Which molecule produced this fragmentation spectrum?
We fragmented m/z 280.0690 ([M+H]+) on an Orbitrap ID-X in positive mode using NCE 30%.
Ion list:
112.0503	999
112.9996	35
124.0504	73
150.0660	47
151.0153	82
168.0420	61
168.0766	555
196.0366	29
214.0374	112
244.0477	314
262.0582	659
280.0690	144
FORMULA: C8H14N3O6P
NAME: Cidofovir
SMILES: Nc1ccn(CC(CO)OCP(=O)(O)O)c(=O)n1
